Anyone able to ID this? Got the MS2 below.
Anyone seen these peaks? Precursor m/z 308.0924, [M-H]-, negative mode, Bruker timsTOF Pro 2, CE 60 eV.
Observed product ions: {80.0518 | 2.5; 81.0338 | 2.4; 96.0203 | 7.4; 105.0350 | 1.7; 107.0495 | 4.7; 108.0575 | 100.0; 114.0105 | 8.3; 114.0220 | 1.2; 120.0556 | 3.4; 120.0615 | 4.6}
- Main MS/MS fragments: 120.0556 C6H6N3-; 114.0105 C5H5ClN-; 108.0575 C5H6N3-; 96.0203 C3H2N3O-
- Which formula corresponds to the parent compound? C13H16ClN5O2
- List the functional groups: amide; aryl chloride
- Which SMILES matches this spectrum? n1cn[nH]c1C1OCCC1CNC(=O)c1cc(Cl)cn1C
